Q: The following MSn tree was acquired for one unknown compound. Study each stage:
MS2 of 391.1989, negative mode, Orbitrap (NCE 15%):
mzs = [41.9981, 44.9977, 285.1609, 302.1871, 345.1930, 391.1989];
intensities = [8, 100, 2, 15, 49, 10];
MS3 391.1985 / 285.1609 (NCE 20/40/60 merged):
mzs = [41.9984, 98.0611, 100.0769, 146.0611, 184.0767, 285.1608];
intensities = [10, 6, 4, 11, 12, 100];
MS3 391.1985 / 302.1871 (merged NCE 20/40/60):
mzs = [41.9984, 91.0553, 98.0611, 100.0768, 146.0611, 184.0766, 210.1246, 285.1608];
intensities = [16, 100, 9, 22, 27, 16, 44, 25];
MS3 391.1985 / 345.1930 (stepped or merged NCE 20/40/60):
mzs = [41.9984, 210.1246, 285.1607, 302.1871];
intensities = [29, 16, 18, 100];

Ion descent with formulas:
C19H27N4O5-, minus C2H6N2O3 gives C17H21N2O2-
C19H27N4O5-, minus C2H3NO3 gives C17H24N3O2-
C19H27N4O5-, minus CH2O2 gives C18H25N4O3-
Q: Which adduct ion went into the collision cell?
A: [M+HCOO]-
Q: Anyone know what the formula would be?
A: C18H26N4O3
Q: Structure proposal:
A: NC(=O)NC(Cc1ccccc1)C(=O)NCC1CN2CCCC2CO1
